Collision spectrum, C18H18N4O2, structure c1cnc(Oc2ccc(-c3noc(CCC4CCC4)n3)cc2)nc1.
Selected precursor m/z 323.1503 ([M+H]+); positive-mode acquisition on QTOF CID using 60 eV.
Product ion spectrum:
252.1142, 132 | 214.0620, 291 | 211.0738, 190 | 198.0668, 725 | 171.0573, 876 | 170.0722, 619 | 155.0612, 999 | 143.0606, 115 | 130.0660, 128 | 129.0580, 116 | 128.0503, 87 | 116.0503, 140 | 90.0343, 84
CCS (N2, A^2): 194.1
